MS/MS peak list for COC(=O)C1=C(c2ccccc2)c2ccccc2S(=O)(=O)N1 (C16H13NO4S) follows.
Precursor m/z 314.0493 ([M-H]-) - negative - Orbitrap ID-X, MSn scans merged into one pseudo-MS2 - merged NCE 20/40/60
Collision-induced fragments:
190.066:999 314.049:236 192.082:91 189.058:67 250.087:45
